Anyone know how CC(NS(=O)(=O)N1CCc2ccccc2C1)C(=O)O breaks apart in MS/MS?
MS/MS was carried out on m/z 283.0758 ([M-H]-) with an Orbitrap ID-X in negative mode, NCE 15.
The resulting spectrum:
Medium (5-30%): 64.9698; 283.0760 | Strong (>30%): 149.9862; 105.9964
